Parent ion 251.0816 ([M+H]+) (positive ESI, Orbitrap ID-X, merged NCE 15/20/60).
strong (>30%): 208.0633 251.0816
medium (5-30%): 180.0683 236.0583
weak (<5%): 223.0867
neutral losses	CH3 (a methyl radical) to 236.0583
formula	C15H10N2O2
class	Alkaloids and derivatives / Indolonaphthyridine alkaloids
groups	methoxy; benzene ring; pyridine; indole
smiles	COc1ccc2c3ccnc4ccc(=O)n(c2c1)c43
name	9-Methoxycanthin-6-one
